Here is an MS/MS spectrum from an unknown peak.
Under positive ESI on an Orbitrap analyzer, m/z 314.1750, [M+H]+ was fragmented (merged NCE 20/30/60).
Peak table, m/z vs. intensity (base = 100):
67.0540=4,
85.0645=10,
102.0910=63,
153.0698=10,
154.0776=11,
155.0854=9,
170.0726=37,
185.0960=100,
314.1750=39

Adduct [M+H]+ -> M = 314.1750 - 1.0073 = 313.1677 Da
5 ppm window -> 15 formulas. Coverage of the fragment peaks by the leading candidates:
C19H23NO3 -0.2 ppm, 100%
C10H25FN5O3P -0.6 ppm, 80%
C9H21F2N7O3 +1.1 ppm, 80%
C12H20FN7O2 +4.7 ppm, 92%
Looks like C19H23NO3 is the answer: fragments fit, -0.2 ppm, RDBE 9.
Diagnostic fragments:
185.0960 C13H13O+, loss of C6H11NO2
170.0726 C12H10O+, loss of C7H14NO2
155.0854 C12H11+, loss of C7H13NO3
154.0776 C12H10+, loss of C7H14NO3
153.0698 C12H9+, loss of C7H15NO3
102.0910 C5H12NO+, loss of C14H12O2
85.0645 C5H9O+, loss of C14H15NO2
Result: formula C19H23NO3, SMILES COc1ccc2cc(C(C)C(=O)NCC3CCCO3)ccc2c1
